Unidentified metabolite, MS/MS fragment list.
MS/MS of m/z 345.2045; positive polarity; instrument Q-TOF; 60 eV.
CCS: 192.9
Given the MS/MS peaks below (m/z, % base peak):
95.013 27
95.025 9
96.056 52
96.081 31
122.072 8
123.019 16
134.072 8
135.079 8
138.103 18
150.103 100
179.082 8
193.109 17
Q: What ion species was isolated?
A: [M+H]+
Q: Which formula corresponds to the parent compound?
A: C17H24N6O2
Q: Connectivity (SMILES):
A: CCCCn1nc(C(=O)NCc2nnc3n2CCCCC3)ccc1=O
